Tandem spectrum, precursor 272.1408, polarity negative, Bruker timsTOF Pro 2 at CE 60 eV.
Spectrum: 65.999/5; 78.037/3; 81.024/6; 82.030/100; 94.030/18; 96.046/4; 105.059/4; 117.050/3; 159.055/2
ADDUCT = [M-H]-
NEUTRAL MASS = 273.1477
PRECURSOR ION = C15H18N3O2-
FRAGMENTS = 105.059 C7H7N-; 96.046 C5H6NO-; 94.030 C5H4NO-; 82.030 C4H4NO-; 81.024 C4H3NO-; 65.999 C3NO-
FORMULA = C15H19N3O2
RDBE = 8
GROUPS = amide, secondary amine, benzene ring
SMILES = CCNCc1cccc(NC(=O)Cc2cc(C)on2)c1
